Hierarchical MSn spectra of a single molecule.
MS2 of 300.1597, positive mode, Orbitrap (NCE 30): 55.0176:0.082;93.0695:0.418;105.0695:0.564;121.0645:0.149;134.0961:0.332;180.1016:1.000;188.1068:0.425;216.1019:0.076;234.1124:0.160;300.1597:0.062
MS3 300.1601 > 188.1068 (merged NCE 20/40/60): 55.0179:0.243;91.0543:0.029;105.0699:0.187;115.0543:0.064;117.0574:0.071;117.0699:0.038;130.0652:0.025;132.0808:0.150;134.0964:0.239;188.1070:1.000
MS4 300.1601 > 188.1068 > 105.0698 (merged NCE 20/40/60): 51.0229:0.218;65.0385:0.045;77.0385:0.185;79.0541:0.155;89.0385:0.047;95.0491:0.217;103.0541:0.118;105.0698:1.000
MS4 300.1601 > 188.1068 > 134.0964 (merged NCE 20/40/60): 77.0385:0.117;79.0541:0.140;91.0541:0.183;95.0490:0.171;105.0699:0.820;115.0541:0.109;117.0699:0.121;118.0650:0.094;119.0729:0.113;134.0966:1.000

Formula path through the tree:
C18H22NO3+ -(C6H8O2)-> C12H14NO+ -(C4H5NO)-> C8H9+
C18H22NO3+ -(C6H8O2)-> C12H14NO+ -(C3H2O)-> C9H12N+
{"adduct": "[M+H]+", "formula": "C18H21NO3", "smiles": "O=C(O)CN(CCc1ccccc1)C(=O)C1CC2C=CC1C2", "name": "2-(1-{bicyclo[2.2.1]hept-5-en-2-yl}-N-(2-phenylethyl)formamido)acetic acid"}
